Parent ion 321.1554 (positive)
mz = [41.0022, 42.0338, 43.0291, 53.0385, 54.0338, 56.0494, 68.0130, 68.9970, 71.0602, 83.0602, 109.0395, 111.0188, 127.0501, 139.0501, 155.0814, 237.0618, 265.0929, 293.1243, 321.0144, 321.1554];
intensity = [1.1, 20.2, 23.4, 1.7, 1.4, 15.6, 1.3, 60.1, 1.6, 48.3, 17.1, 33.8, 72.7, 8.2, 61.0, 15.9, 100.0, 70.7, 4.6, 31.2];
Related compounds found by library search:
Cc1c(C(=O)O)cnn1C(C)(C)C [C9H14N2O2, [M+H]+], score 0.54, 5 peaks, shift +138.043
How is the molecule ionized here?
[M+H]+
Provide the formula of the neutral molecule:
C15H20N4O4
Write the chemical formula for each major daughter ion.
293.1243 C13H17N4O4+; 265.0929 C11H13N4O4+; 127.0501 C5H7N2O2+
Tentative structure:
CCOC(=O)c1cnn(-c2nc(OCC)cc(OCC)n2)c1C
Which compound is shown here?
ethyl 1-(4,6-diethoxy-2-pyrimidinyl)-5-methyl-1H-pyrazole-4-carboxylate
MS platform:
Orbitrap ID-X, MSn scans merged into one pseudo-MS2
Which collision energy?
merged NCE 20/30/40/60
